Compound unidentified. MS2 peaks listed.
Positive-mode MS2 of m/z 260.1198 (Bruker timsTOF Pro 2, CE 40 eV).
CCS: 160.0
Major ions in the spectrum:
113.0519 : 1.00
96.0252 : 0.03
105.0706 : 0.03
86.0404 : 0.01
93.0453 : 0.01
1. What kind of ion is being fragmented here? [M+H]+
2. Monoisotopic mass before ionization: 259.1121
3. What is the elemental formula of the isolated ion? C14H15FN3O+
4. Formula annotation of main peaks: 113.0519 C5H6FN2+; 96.0252 C5H3FN+
5. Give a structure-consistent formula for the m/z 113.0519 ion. C5H6FN2+
6. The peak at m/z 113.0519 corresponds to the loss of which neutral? C9H9NO
7. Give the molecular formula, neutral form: C14H14FN3O
8. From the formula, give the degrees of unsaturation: 9
9. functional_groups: urea, benzene ring, pyridine, aryl fluoride
10. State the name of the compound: 3-(3-fluoropyridin-4-yl)-1-[(1S)-1-phenylethyl]urea
11. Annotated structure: CC(NC(=O)Nc1ccncc1F)c1ccccc1
